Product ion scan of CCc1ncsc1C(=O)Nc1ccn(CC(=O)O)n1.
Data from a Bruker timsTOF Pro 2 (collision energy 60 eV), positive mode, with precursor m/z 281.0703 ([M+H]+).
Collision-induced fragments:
99.014,999 = C4H5NS+
122.035,702 = C5H4N3O+
114.037,371 = C5H8NS+
85.011,183
70.996,120
86.007,113 = C3H4NS+
72.004,111
112.022,89 = C5H6NS+
Ion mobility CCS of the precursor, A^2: 157.1
